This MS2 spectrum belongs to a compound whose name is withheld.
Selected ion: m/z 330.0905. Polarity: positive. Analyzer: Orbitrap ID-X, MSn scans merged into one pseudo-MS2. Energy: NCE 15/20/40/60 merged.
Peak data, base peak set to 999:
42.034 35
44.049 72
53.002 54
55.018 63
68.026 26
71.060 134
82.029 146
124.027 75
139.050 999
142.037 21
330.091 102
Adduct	[M+H-H2O]+
Formula	C16H17N3O4S
Smiles	COc1nn(C)cc1C(=O)NCC(O)c1ccc(-c2ccco2)s1
